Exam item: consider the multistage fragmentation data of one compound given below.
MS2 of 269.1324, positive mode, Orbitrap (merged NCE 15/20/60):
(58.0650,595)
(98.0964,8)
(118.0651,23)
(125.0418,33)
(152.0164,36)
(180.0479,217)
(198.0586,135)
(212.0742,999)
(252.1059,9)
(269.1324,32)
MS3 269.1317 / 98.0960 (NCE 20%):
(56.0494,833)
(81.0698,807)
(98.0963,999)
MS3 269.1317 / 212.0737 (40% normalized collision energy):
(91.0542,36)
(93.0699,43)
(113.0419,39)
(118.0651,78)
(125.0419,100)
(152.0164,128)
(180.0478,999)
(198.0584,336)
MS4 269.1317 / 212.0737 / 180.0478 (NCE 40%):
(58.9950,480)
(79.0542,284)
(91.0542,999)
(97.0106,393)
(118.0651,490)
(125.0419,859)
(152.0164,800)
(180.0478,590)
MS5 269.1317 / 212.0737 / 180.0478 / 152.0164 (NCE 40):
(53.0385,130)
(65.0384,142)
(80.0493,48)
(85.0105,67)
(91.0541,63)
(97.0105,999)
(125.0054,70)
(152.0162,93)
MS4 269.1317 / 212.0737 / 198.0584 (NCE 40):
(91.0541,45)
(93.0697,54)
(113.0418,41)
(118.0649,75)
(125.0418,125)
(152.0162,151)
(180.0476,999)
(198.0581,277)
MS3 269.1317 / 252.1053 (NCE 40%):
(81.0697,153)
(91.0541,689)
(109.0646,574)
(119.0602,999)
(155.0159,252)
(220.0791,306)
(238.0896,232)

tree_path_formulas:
C13H21N2O2S+, minus C7H9NO2S gives C6H12N+
C13H21N2O2S+, minus C3H7N gives C10H14NO2S+, minus CH4O gives C9H10NOS+, minus C2H4 gives C7H6NOS+
C13H21N2O2S+, minus C3H7N gives C10H14NO2S+, minus CH2 gives C9H12NO2S+
C13H21N2O2S+, minus H3N gives C13H18NO2S+
1. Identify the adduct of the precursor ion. [M+H]+
2. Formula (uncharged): C13H20N2O2S
3. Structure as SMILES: COC(=O)c1c(N)sc2c1CC(C)(C)NC2(C)C
